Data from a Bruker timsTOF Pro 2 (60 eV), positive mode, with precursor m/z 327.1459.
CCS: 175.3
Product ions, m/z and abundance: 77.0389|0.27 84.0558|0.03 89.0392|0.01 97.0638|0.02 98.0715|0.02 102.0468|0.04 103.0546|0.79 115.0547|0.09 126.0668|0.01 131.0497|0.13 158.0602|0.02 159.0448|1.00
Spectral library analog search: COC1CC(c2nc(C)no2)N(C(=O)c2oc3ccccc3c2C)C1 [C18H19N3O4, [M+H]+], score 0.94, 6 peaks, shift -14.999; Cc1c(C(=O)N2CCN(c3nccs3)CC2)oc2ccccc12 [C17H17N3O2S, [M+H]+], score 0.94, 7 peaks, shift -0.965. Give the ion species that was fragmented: [M+H]+. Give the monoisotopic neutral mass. 326.1379. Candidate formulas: C10H24ClN6O2P (-0.2 ppm), C11H24Cl2N6O (-0.7 ppm), C17H18N4O3 (+2.2 ppm), C12H19ClN8O (+4.9 ppm); 45 CHNOPSFCl formulas within 10 ppm. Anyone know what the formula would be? C17H18N4O3. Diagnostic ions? 77.0389 = phenyl. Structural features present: amide; benzene ring; morpholine; furan. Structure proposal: Cc1c(C(=O)N2CCOC(c3nncn3C)C2)oc2ccccc12. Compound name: 4-(3-methyl-1-benzofuran-2-carbonyl)-2-(4-methyl-4H-1,2,4-triazol-3-yl)morpholine.
